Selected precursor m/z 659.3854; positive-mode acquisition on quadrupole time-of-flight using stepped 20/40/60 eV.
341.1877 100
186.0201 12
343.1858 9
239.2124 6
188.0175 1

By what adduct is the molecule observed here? [2M+Na]+. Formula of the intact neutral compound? C15H30N2O3S. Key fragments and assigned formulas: 239.2124 C14H27N2O+, 186.0201 C5H9NNaO3S+. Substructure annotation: sulfone; urea; piperidine. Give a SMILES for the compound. CC(C)CCC1CCCCN1C(=O)NC(C)CS(C)(=O)=O.
